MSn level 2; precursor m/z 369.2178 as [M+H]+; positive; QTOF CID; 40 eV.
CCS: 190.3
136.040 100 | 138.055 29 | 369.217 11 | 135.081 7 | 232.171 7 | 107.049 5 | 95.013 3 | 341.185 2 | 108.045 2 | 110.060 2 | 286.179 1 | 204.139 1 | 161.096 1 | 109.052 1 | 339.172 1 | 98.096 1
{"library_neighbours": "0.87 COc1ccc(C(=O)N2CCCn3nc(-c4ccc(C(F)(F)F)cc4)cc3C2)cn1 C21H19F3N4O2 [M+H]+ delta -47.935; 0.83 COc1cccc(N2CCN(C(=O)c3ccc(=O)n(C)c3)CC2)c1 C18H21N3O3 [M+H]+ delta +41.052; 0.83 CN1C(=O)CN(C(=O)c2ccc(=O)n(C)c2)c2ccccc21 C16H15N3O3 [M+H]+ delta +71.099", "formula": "C22H28N2O3", "smiles": "CCOc1ccc(CCC2CCN(C(=O)c3ccc(=O)n(C)c3)CC2)cc1", "name": "5-{4-[2-(4-ethoxyphenyl)ethyl]piperidine-1-carbonyl}-1-methyl-1,2-dihydropyridin-2-one"}
